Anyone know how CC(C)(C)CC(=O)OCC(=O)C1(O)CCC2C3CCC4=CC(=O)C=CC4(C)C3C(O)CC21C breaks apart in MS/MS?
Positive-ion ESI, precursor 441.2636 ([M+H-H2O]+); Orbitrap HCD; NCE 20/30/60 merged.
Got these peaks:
s, 30-100%: 57.0695 [C4H9+] / 71.0851 [C5H11+] / 99.0801 [C6H11O+] / 147.0800 [C10H11O+]
m, 5-30%: 121.0643 [C8H9O+] / 171.0801 [C12H11O+] / 173.0961 [C12H13O+] / 223.1114 [C16H15O+] / 237.1273 [C17H17O+] / 239.1429 [C17H19O+] / 265.1588 [C19H21O+] / 279.1745 [C20H23O+] / 289.1584 [C21H21O+] / 307.1692 [C21H23O2+] / 325.1796 [C21H25O3+] / 441.2636 [C27H37O5+]
